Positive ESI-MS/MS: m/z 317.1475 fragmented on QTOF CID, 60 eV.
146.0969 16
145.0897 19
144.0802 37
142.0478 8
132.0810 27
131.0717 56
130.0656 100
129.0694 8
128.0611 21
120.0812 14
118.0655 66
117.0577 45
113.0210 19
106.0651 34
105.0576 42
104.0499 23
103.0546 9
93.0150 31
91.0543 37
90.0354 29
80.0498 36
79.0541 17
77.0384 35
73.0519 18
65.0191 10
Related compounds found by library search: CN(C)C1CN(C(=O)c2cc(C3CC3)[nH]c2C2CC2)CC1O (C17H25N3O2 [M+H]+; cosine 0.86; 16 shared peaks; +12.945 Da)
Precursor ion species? [M+H]+
Composition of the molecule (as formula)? C15H19F3N2O2
Main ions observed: 130.0656 C9H8N+; 118.0655 C8H8N+; 117.0577 C8H7N+
What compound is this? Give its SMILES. CN(CC(O)C(F)(F)F)C(=O)c1cc(C2CC2)[nH]c1C1CC1
Identify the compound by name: 2,5-dicyclopropyl-N-methyl-N-(3,3,3-trifluoro-2-hydroxypropyl)-1H-pyrrole-3-carboxamide
